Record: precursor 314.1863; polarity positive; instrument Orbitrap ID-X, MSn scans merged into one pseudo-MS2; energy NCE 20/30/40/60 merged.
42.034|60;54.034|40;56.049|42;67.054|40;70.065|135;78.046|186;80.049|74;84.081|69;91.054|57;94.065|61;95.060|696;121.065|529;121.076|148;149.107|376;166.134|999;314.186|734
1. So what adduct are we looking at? [M+H]+
2. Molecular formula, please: C18H23N3O2
3. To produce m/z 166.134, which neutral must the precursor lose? C9H8O2
4. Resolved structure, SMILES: COc1ccc(CC(=O)N2CCCC(c3cnn(C)c3)C2)cc1
